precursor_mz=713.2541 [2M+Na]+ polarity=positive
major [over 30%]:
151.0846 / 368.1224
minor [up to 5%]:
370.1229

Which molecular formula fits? C17H19N3O5
2D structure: CC(=O)NCCN(C(=O)c1ccc(-c2cnco2)cc1)C(C)C(=O)O
MS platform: Bruker timsTOF Pro 2
Energy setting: 20/40/60 eV combined
CCS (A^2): 267.0
